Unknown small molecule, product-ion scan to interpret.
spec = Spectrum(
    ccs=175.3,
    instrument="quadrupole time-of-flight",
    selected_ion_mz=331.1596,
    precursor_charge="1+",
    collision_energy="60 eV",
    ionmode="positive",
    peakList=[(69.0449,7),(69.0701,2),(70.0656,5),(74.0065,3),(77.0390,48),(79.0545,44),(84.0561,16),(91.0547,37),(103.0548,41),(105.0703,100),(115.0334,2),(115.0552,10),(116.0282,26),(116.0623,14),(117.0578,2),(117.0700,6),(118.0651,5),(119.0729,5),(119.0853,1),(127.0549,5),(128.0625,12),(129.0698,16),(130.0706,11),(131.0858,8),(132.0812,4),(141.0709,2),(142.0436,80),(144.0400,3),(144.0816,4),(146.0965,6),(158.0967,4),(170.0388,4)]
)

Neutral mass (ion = [M+H]+): 331.1596 - 1.0073 = 330.1523 Da.
Mass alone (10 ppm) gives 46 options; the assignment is C17H22N4OS, error +2.7 ppm, RDBE 9.
So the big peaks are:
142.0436 C5H8N3S+, loss of C12H15NO
105.0703 C8H9+, loss of C9H14N4OS
103.0548 C8H7+, loss of C9H16N4OS
79.0545 C6H7+, loss of C11H16N4OS
77.0390 C6H5+, loss of C11H18N4OS; phenyl
Everything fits 2-[(4-methyl-4H-1,2,4-triazol-3-yl)sulfanyl]-N-(2-phenylethyl)-N-(prop-2-en-1-yl)propanamide, C17H22N4OS, SMILES C=CCN(CCc1ccccc1)C(=O)C(C)Sc1nncn1C.
